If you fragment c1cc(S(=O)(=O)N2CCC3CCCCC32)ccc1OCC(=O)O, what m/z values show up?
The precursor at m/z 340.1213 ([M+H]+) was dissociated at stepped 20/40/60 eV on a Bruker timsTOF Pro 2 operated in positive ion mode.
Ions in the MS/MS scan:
77.039 6
81.034 3
92.026 7
93.034 5
105.034 4
109.029 17
109.101 9
121.029 3
151.039 16
167.034 12
215.002 100
244.028 45
340.123 27
